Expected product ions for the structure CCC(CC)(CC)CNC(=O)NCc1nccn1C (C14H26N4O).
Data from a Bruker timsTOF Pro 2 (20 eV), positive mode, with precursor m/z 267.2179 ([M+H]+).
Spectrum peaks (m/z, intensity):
strong (>30%): 95.0608 [C5H7N2+] 112.0877 [C5H10N3+] 138.0671 [C6H8N3O+]
medium (5-30%): 267.2190 [C14H27N4O+]
CCS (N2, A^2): 171.4
